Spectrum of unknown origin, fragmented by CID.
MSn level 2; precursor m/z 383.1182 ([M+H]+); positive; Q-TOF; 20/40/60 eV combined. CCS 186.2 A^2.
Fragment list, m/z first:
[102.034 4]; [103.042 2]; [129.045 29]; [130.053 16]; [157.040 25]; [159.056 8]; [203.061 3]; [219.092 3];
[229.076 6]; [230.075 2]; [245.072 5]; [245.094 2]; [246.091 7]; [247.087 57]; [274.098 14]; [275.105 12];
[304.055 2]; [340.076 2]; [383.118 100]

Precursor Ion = C19H19N4O3S+
Fragments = 274.098 C17H12N3O+; 159.056 C9H7N2O+; 157.040 C9H5N2O+; 130.053 C8H6N2+; 129.045 C8H5N2+
Formula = C19H18N4O3S
Smiles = CN(C)S(=O)(=O)c1ccc2c(c1)N(C(=O)c1ccnc3ccncc13)CC2
